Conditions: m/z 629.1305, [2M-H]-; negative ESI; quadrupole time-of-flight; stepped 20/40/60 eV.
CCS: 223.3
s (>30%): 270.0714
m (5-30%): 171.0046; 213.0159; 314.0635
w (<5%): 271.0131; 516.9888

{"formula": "C15H13N3O3S", "precursor_ion": "C30H25N6O6S2-", "name": "5-(1,5-dimethyl-1H-pyrazole-4-amido)-1-benzothiophene-2-carboxylic acid", "smiles": "Cc1c(C(=O)Nc2ccc3sc(C(=O)O)cc3c2)cnn1C"}
